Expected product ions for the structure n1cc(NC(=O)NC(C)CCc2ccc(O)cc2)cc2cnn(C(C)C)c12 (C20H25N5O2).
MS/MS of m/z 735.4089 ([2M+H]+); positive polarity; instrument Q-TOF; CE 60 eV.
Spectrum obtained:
Large (30-100%): 203.0933 368.2083 | Medium (5-30%): 161.0467 326.1624 166.1226 107.0494 220.1202 | Small (0-5%): 177.1151 149.0960
CCS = 262.2
